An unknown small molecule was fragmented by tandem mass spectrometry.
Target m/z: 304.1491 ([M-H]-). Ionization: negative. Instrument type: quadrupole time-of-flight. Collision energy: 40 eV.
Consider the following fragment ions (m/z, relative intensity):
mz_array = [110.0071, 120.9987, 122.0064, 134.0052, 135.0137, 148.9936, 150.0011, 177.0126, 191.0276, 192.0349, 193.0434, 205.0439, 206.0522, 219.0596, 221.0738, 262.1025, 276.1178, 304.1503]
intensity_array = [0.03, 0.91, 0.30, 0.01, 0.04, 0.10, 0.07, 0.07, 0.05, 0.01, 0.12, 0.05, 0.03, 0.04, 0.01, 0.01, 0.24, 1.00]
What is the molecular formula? C16H23N3OS
Which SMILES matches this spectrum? CCN(CCCN1CCCC1)C(=O)c1cc2[nH]ccc2s1
What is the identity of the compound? N-ethyl-N-[3-(pyrrolidin-1-yl)propyl]-4H-thieno[3,2-b]pyrrole-2-carboxamide
